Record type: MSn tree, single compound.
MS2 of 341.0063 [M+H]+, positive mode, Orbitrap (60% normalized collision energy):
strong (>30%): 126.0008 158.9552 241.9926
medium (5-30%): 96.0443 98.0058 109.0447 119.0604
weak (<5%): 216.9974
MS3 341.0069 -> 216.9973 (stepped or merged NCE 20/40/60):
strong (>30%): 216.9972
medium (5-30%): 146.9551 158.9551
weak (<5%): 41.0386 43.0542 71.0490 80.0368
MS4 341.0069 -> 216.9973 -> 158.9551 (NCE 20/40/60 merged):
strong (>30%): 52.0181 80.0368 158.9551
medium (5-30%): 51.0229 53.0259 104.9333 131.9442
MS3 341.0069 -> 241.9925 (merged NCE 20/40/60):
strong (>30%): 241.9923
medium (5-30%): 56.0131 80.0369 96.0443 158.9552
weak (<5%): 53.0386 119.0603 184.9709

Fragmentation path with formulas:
C12H14BrN4OS+ -(C4H5NS)-> C8H9BrN3O+
Q: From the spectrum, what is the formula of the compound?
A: C12H13BrN4OS
Q: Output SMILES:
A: Cc1ncsc1C(=O)N1CC(Cn2cc(Br)cn2)C1
